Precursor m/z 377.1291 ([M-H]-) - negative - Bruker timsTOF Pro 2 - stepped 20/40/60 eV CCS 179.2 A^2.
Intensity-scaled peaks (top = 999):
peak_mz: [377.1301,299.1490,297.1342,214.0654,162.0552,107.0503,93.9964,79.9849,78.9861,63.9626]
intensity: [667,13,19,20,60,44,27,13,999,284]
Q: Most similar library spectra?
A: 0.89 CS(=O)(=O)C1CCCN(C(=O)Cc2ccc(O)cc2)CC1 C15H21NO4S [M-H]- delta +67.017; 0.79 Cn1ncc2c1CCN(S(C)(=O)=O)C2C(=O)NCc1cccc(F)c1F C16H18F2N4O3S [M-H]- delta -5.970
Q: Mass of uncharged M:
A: 378.1362
Q: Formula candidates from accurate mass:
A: C17H22N4O4S (+0.5 ppm), C12H25F2N2O7P (-1.0 ppm), C16H27ClN2O4S (-4.3 ppm), C13H22N4O9 (-6.1 ppm); 122 CHNOPSFCl formulas within 10 ppm
Q: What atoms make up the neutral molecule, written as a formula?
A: C17H22N4O4S
Q: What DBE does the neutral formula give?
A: 9
Q: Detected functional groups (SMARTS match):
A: amide, phenol, sulfonamide, benzene ring, pyrazole
Q: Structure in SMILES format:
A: Cn1ncc2c1CCN(S(C)(=O)=O)C2C(=O)NCCc1cccc(O)c1
